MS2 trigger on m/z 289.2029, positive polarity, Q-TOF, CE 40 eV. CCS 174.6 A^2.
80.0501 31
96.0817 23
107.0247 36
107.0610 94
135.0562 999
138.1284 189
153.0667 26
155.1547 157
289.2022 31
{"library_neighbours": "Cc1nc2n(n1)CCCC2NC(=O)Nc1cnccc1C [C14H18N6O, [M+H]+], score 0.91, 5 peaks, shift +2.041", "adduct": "[M+H]+", "candidate_formulas": "C13H25FN4O2 (-1.8 ppm), C16H24N4O (+2.1 ppm), C15H29ClN2O (-4.2 ppm), C15H28O5 (+6.8 ppm), C9H21FN10 (+7.5 ppm); 9 CHNOPSFCl formulas within 10 ppm", "formula": "C16H24N4O", "precursor_ion": "C16H25N4O+", "fragments": "155.1547 C9H19N2+, 138.1284 C9H16N+, 135.0562 C7H7N2O+, 107.0610 C6H7N2+, 107.0247 C5H3N2O+, 80.0501 C5H6N+", "smiles": "CC1CC2(CCNCC2)CN1C(=O)c1c[nH]c(C2CC2)n1"}
